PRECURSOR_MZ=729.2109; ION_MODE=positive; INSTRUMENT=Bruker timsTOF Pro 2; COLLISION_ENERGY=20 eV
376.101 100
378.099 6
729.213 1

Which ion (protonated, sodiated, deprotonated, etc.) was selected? [2M+Na]+
Molecular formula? C17H18ClF2N3O
Ion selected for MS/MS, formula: C34H36Cl2F4N6NaO2+
